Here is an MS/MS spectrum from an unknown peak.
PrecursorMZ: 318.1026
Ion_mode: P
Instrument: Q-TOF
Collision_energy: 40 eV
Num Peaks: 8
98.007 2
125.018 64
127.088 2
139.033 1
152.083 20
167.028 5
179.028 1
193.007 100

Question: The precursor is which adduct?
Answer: [M+H]+
Question: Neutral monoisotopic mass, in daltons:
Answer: 317.0946
Question: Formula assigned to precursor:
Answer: C14H16N5O2S+
Question: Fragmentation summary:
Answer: 193.007 C8H5N2O2S+, 167.028 C7H7N2OS+, 152.083 C7H10N3O+, 125.018 C5H5N2S+
Question: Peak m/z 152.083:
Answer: C7H10N3O+
Question: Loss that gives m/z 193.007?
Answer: C6H11N3
Question: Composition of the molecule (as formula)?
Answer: C14H15N5O2S
Question: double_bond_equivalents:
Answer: 10
Question: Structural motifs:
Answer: amide, pyrazole, thiazole, pyrimidine
Question: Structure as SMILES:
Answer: O=c1c(C(=O)Nc2c(C)c(C)nn2C)cnc2sc(C)cn12
